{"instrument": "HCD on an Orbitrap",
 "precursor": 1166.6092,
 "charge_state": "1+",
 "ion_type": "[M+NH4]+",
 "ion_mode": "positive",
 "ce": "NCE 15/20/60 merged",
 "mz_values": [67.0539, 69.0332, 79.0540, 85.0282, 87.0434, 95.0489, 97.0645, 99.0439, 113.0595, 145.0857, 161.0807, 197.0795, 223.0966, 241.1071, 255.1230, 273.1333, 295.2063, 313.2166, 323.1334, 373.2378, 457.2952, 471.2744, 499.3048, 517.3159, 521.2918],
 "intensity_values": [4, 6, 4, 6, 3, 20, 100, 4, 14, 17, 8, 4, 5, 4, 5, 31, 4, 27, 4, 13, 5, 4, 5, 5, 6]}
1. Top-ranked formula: C59H88O22
2. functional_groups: ester, alcohol, methoxy, glycoside, benzene ring, steroid-type tetracycle
3. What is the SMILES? COC1CC(OC2CCC3(C)C(=CCC4C3C(OC(C)=O)C(OC(=O)C=Cc3ccccc3)C3(C)C(C(C)O)CCC43O)C2)OC(C)C1OC1CC(OC)C(OC2OC(C)C(OC3OC(CO)C(O)C(O)C3O)C(OC)C2O)C(C)O1
